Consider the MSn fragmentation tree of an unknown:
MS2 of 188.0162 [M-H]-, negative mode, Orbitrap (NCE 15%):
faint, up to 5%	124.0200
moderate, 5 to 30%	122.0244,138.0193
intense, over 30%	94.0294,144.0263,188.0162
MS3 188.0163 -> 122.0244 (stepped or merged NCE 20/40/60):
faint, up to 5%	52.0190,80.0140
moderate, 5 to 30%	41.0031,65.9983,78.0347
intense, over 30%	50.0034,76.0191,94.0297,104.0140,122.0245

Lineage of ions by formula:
C7H4F2NO3- -(CF2O)-> C6H4NO2-
Question: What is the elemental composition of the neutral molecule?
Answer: C7H5F2NO3
Question: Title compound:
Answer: 6-(Difluoromethoxy)picolinic acid
Question: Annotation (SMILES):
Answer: O=C(O)c1cccc(OC(F)F)n1
